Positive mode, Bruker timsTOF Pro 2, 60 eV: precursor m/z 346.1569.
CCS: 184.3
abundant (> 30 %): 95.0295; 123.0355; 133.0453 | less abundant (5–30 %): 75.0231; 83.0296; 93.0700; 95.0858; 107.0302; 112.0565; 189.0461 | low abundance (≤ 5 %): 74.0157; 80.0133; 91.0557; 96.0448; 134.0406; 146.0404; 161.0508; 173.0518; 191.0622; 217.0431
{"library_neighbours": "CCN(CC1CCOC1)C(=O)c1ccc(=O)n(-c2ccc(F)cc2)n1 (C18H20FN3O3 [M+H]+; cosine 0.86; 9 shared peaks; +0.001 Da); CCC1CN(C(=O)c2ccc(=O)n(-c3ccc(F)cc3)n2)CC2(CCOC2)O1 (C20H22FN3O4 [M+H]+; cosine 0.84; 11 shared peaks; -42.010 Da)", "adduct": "[M+H]+", "formula": "C18H20FN3O3", "fragments": "189.0461 C10H6FN2O+, 161.0508 C9H6FN2+, 96.0448 C5H6NO+, 95.0858 C7H11+, 95.0295 C6H4F+, 93.0700 C7H9+, 80.0133 C4H2NO+, 75.0231 C6H3+", "groups": "amide, benzene ring, aryl fluoride", "smiles": "CC1(CNC(=O)c2ccc(=O)n(-c3ccccc3F)n2)CCCCO1"}
